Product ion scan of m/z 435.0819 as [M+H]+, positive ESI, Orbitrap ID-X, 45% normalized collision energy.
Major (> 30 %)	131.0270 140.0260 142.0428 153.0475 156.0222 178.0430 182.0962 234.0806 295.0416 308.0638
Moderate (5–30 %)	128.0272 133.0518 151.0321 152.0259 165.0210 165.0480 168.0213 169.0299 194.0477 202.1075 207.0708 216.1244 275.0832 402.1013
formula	C18H19ClN6OS2
smiles	Cc1cc(C)nc(SCc2nnc(SCC(=O)Nc3cccc(Cl)c3)n2C)n1
